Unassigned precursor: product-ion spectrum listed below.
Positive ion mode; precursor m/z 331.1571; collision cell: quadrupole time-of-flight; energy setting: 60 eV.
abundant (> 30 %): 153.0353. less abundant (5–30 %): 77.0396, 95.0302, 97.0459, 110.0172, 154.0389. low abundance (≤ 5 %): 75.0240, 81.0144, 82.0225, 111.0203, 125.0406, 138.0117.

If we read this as [M+H]+, the neutral should be 331.1571 - 1.0073 = 330.1498 Da.
50 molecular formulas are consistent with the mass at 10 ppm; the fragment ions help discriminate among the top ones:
C17H19FN4O2 +1.9 ppm, 100%
C15H24FN2O3P -3.1 ppm, 100%
C16H23FO6 +5.9 ppm, 96%
C12H25F2N2O4P -6.6 ppm, 100%
C13H25ClF2N2O3 -7.1 ppm, 100%
Coverage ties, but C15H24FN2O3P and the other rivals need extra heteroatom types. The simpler C17H19FN4O2 is right (+1.9 ppm; RDBE 10).
Which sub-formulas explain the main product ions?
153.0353 C8H6FO2+, loss of C9H14N4
125.0406 C7H6FO+, loss of C10H14N4O
97.0459 C6H6F+, loss of C11H14N4O2
95.0302 C6H4F+, loss of C11H16N4O2
82.0225 C5H3F+, loss of C12H17N4O2
Structural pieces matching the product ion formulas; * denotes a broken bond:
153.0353 *C(=O)c1ccc(OC)cc1F
125.0406 *c1ccc(OC)cc1F
97.0459 *c1ccc(*)c(F)c1
95.0302 *c1ccc(*)c(F)c1
What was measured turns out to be COc1ccc(C(=O)N2CCC(Nc3cccnn3)CC2)c(F)c1, i.e. C17H19FN4O2.
